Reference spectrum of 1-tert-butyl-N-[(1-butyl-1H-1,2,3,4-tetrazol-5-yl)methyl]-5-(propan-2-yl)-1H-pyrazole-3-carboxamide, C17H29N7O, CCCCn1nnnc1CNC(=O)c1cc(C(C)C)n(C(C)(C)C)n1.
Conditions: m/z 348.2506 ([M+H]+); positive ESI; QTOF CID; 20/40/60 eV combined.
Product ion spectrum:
strong (>30%): 137.071 292.189
medium (5-30%): 166.098
weak (<5%): 122.048
